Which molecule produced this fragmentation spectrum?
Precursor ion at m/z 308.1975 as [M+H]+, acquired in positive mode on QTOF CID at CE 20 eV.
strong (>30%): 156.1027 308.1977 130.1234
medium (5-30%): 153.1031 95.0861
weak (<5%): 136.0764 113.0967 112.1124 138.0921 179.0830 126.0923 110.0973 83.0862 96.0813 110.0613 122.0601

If [M+H]+ is correct, the neutral compound is 308.1975 - 1.0073 = 307.1902 Da.
Candidates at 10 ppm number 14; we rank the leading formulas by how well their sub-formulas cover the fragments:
C16H25N3O3 +2.1 ppm, 98%
C10H26N7O2P +5.4 ppm, 98%
C9H22FN9O2 +7.1 ppm, 97%
C13H26FN3O4 -1.7 ppm, 91%
Coverage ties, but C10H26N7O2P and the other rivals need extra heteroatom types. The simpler C16H25N3O3 is right (+2.1 ppm; RDBE 6).
Here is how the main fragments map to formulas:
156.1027 C8H14NO2+, loss of C8H12N2O
153.1031 C8H13N2O+, loss of C8H13NO2
136.0764 C8H10NO+, loss of C8H16N2O2
130.1234 C7H16NO+, loss of C9H10N2O2
113.0967 C7H13O+, loss of C9H13N3O2
112.1124 C7H14N+, loss of C9H12N2O3
95.0861 C7H11+, loss of C9H15N3O3
Annotation: COc1ncccc1CCNC(=O)N1CC(C)C(C)(CO)C1, C16H25N3O3
